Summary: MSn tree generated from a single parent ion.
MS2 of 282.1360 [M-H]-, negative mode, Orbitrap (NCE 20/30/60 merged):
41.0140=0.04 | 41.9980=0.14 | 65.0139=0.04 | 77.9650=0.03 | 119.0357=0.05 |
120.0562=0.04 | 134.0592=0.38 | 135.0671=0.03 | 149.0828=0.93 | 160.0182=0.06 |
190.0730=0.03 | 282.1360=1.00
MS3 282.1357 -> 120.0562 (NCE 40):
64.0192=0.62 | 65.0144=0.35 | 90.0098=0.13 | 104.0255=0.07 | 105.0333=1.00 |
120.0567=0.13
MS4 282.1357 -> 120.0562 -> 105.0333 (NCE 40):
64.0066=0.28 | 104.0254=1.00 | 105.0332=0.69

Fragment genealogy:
C15H16N5O- -(C9H10N2O)-> C6H6N3- -(CH3)-> C5H3N3-
Question: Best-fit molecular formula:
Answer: C15H17N5O
Question: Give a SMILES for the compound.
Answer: CCc1nn(C)c2n[nH]c(NC(=O)c3ccc(C)cc3)c12
